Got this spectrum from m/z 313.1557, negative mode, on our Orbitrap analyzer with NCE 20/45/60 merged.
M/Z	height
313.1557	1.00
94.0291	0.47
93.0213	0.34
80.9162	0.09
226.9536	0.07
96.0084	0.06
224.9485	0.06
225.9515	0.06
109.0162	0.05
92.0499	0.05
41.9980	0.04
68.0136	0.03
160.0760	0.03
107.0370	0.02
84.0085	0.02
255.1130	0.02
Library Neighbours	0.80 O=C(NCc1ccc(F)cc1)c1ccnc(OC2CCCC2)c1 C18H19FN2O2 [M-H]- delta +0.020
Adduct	[M-H]-
Neutral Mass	314.1630
Candidate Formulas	C18H22N2O3 (-0.2 ppm), C15H26ClF3O (+1.7 ppm), C13H25F3N2OS (-3.2 ppm), C11H19FN8O2 (+4.7 ppm); 17 CHNOPSFCl formulas within 5 ppm
Formula	C18H22N2O3
Fragments	94.0291 C5H4NO-; 93.0213 C5H3NO-; 92.0499 C6H6N-; 41.9980 CNO-
Smiles	COCCOc1cc(C(=O)Nc2ccccc2C(C)C)ccn1
